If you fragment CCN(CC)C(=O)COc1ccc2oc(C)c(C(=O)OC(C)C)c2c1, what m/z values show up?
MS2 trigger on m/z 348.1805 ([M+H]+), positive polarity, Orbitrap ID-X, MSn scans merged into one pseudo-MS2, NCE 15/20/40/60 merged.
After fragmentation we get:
strong (>30%): 306.1338 [C16H20NO5+]
medium (5-30%): 44.0495 [C2H6N+] 58.0650 [C3H8N+] 72.0443 [C3H6NO+] 72.0806 [C4H10N+] 86.0963 [C5H12N+] 100.0756 [C5H10NO+] 105.0698 [C8H9+] 115.0991 [C6H13NO+] 161.0597 [C10H9O2+] 174.0312 [C10H6O3+] 175.0391 [C10H7O3+] 189.0546 [C11H9O3+] 205.0497 [C11H9O4+] 288.1234 [C16H18NO4+] 348.1802 [C19H26NO5+]
